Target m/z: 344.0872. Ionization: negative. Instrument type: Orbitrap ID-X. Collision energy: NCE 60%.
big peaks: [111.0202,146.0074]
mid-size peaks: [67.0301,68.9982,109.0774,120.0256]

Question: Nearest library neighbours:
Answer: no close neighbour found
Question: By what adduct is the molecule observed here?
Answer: [M-H]-
Question: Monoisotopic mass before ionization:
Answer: 345.0947
Question: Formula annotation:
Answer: C17H16FN3O2S
Question: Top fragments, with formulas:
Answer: 146.0074 C8H4NS-, 120.0256 C7H3FN-, 111.0202 C4H3N2O2-, 109.0774 C6H9N2-, 67.0301 C3H3N2-
Question: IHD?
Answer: 11
Question: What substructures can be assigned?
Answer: nitrile; thioether; benzene ring; pyrimidine; aryl fluoride
Question: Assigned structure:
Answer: N#Cc1ccc(F)c(CSc2nc(O)cc(=O)n2C2CCCC2)c1
